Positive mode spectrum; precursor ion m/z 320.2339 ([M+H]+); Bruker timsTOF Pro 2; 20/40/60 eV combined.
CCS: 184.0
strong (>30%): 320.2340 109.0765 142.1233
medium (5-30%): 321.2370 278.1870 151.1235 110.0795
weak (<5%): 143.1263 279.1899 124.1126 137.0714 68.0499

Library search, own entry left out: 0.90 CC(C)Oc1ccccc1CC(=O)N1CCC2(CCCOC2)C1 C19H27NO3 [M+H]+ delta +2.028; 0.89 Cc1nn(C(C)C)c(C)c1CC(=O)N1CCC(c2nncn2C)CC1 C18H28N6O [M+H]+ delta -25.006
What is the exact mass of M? 319.2260
Possible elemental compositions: C18H29N3O2 (+2.0 ppm), C11H26FN9O (+6.9 ppm), C13H27F2N7 (-9.3 ppm); 10 CHNOPSFCl formulas within 10 ppm
Identify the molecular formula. C18H29N3O2
Observed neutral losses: C3H6 (propene) to 278.1870
Can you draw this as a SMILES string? Cc1nn(C(C)C)c(C)c1CC(=O)N1CC2(C)COCC2(C)C1
